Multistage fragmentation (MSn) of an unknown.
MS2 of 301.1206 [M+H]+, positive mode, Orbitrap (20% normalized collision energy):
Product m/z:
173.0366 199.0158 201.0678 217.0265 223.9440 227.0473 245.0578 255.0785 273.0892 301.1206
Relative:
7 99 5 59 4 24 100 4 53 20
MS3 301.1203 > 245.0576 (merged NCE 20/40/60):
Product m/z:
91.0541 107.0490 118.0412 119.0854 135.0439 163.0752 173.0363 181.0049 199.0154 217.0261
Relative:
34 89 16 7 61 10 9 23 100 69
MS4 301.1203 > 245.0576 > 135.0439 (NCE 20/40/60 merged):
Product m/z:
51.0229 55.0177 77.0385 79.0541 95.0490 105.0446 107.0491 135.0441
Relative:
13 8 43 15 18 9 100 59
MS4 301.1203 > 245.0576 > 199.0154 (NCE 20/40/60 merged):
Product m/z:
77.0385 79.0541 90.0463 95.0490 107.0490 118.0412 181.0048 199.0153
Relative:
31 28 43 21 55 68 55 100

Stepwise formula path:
C14H22O5P+ -(C4H8)-> C10H14O5P+ -(C2H7O3P)-> C8H7O2+
C14H22O5P+ -(C4H8)-> C10H14O5P+ -(C2H6O)-> C8H8O4P+
Predicted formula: C14H21O5P. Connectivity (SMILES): CCOC(=O)c1ccc(CP(=O)(OCC)OCC)cc1.
